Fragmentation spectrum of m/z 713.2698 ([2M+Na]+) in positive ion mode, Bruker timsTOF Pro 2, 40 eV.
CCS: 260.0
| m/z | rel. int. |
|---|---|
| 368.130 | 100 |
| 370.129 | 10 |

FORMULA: C19H23NO3S
